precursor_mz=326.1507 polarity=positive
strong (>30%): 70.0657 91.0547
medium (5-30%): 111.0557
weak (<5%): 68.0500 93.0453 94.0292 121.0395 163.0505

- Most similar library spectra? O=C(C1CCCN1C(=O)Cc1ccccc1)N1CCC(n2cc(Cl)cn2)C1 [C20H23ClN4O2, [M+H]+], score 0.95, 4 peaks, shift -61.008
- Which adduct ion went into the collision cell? [M+H]+
- What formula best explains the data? C18H19N3O3
- Annotated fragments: 111.0557 C5H7N2O+; 91.0547 C7H7+; 70.0657 C4H8N+
- Diagnostic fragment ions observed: 91.0547 = benzyl/tropylium; 70.0657 = pyrrolinium (proline/pyrrolidine immonium)
- Which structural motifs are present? amide, benzene ring, pyridine, pyrrolidine
- In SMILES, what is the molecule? O=C(Nc1ncccc1O)C1CCCN1C(=O)Cc1ccccc1
- MS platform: Bruker timsTOF Pro 2
- Energy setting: 60 eV
- CCS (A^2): 173.7
